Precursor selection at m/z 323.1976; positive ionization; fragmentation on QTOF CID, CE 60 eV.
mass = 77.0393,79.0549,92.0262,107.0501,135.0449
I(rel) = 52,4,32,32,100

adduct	[M+H]+
precursor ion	C17H27N2O4+
diagnostic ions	135.0449 = methylenedioxybenzyl or methoxybenzoyl, 77.0393 = phenyl
formula	C17H26N2O4
rdbe	6
groups	amide, alcohol, methoxy, tertiary amine, benzene ring
smiles	COCC(O)CN1CCCN(C(=O)c2ccc(OC)cc2)CC1
